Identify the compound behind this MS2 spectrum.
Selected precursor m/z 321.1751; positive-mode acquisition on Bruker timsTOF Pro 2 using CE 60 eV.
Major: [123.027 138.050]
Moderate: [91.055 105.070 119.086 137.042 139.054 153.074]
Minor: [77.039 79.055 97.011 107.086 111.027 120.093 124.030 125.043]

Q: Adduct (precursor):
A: [M+H]+
Q: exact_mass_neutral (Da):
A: 320.1671
Q: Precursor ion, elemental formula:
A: C16H25N4OS+
Q: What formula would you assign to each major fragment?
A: 153.074 C9H13S+, 138.050 C8H10S+, 137.042 C8H9S+, 125.043 C7H9S+, 123.027 C7H7S+, 97.011 C5H5S+
Q: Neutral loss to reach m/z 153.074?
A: C7H12N4O
Q: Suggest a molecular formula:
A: C16H24N4OS
Q: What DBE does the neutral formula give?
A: 7
Q: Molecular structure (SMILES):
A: Cn1cnnc1C1CN(Cc2ccc(C(C)(C)C)s2)CCO1
